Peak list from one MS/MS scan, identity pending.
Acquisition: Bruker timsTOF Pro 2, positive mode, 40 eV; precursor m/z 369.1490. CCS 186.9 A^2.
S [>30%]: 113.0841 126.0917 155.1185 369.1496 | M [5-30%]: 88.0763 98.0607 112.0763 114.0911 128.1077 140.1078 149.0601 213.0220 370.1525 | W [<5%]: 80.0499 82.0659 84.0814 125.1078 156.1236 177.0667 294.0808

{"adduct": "[M+H]+", "formula": "C17H24N2O5S", "smiles": "Cc1cc(S(=O)(=O)N2CCC3OCCN(C)C3C2)cc(C(=O)O)c1C", "name": "2,3-dimethyl-5-({4-methyl-octahydro-2H-pyrido[4,3-b][1,4]oxazin-6-yl}sulfonyl)benzoic acid"}
